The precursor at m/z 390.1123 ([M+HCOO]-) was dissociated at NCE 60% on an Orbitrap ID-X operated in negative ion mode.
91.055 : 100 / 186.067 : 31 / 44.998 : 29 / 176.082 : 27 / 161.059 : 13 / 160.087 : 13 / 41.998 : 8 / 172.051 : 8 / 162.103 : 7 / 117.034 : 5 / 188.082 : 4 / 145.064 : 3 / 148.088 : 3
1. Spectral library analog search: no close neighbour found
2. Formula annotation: C17H19N3O3S
3. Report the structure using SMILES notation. Cc1cc2c(cc1NC(=O)Cc1ccccc1)N(C)S(=O)(=O)N2C
